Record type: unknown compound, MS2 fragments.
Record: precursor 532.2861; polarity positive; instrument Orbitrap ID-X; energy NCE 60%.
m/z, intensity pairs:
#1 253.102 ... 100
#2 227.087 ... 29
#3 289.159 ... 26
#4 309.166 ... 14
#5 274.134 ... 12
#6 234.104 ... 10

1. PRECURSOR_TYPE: [M+NH4]+
2. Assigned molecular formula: C33H35FO4
3. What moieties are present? carboxylic acid, methoxy, benzene ring, aryl fluoride
4. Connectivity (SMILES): COc1ccc(F)c(-c2ccc(COc3cccc(C(CC(=O)O)C4CC4)c3)cc2C2=CCCC2(C)C)c1
